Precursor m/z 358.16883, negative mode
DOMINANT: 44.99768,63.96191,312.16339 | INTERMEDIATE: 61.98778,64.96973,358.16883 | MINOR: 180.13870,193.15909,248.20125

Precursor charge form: [M+HCOO]-
What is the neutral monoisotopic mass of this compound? 313.1712
Formulas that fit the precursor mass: C11H28ClN5OS (+1.0 ppm), C16H27NO3S (-1.7 ppm), C16H25ClFN3 (-4.7 ppm); 10 CHNOPSFCl formulas within 5 ppm
What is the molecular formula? C16H27NO3S
Assign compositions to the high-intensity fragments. 312.16339 C16H26NO3S-; 248.20125 C16H26NO-; 64.96973 HO2S-; 63.96191 O2S-
Neutral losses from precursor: CH2O2 (formic acid from the adduct) to 312.16339
Double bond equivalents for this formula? 4
Report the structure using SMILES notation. O=C(NC1CCS(=O)(=O)CC1)C1CCC2CCCCC2C1
Which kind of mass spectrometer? Orbitrap ID-X
CE: merged NCE 15/20/60
